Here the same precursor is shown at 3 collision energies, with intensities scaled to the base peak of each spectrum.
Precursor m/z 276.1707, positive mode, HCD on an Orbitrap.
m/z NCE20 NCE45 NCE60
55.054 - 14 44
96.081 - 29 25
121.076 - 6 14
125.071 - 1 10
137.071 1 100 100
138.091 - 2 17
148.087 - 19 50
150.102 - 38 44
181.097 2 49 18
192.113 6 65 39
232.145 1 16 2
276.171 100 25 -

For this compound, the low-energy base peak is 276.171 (C15H22N3O2+) and the high-energy base peak is 137.071 (C7H9N2O+).
Question: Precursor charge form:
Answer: [M+H]+
Question: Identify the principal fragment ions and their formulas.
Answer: 232.145 C13H18N3O+; 192.113 C10H14N3O+; 150.102 C8H12N3+; 148.087 C8H10N3+; 137.071 C7H9N2O+; 121.076 C7H9N2+; 96.081 C6H10N+; 55.054 C4H7+
Question: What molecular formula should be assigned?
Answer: C15H21N3O2
Question: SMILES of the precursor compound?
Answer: CN(C(=O)CC1CC1)c1ccc(N2CCOCC2)nc1
